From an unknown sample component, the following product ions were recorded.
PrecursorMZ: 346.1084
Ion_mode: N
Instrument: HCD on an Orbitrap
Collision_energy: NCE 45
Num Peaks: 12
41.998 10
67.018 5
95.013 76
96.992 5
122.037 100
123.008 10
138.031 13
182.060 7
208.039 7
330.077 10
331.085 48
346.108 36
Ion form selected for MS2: [M-H]-
Which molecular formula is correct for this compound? C21H17NO4
SMILES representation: COc1cc(OC)cc(C(=O)Nc2ccc3c(c2)oc2ccccc23)c1
